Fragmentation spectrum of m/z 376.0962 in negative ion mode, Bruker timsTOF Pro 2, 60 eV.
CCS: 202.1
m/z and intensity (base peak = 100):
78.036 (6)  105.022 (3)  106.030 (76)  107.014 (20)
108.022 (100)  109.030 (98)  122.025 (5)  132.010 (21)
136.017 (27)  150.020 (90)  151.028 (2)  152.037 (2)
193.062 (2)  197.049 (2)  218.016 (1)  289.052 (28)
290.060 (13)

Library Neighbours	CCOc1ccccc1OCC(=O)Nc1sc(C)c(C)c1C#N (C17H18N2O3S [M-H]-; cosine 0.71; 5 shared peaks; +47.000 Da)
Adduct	[M-H]-
Neutral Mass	377.1030
Formula	C19H20ClNO5
Groups	carboxylic acid; amide; benzene ring; aryl chloride
Smiles	CCOc1cc(C(=O)NC(C)c2cccc(Cl)c2)ccc1OCC(=O)O
